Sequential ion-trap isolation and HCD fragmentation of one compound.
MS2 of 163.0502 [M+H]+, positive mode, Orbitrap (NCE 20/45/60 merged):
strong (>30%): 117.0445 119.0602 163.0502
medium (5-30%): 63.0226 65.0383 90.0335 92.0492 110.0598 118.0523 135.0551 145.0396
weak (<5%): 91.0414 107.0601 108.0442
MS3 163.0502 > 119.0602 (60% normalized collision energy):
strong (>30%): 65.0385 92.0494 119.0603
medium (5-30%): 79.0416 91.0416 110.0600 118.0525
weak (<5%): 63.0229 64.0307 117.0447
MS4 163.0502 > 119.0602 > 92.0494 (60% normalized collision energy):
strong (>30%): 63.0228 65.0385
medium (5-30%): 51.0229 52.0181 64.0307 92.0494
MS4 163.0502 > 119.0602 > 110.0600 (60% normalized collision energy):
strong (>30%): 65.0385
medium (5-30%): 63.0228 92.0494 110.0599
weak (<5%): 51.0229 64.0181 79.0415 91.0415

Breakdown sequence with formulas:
C8H7N2O2+ -(CO2)-> C7H7N2+ -(CHN)-> C6H6N+
Best-fit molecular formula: C8H6N2O2
Suggested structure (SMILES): O=C(O)c1c[nH]c2ncccc12
Which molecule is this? 1H-Pyrrolo[2,3-b]pyridine-3-carboxylic acid
